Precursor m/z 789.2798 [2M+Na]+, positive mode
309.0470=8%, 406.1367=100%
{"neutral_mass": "383.1457", "formula": "C18H20F3N3O3", "smiles": "O=C(NC1CCN(c2cccc(OC(F)(F)F)c2)C1=O)N1CCC2CC2C1", "name": "N-{2-oxo-1-[3-(trifluoromethoxy)phenyl]pyrrolidin-3-yl}-3-azabicyclo[4.1.0]heptane-3-carboxamide", "instrument": "Bruker timsTOF Pro 2", "collision_energy": "stepped 20/40/60 eV", "ccs": "262.4"}
